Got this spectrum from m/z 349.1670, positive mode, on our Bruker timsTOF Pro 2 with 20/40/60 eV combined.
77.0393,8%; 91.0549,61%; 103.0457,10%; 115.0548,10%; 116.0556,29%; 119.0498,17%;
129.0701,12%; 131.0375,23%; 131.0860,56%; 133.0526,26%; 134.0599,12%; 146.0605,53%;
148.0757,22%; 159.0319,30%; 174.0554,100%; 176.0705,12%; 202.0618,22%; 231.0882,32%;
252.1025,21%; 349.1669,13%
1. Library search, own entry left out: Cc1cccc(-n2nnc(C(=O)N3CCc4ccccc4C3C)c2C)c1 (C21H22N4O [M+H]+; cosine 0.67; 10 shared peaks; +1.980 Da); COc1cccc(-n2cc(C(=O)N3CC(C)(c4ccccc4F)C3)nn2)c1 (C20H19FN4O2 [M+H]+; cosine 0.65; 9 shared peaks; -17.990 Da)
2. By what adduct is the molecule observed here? [M+H]+
3. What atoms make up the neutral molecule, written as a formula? C20H20N4O2
4. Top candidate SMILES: COc1cccc(-n2cc(C(=O)N3CCC3Cc3ccccc3)nn2)c1
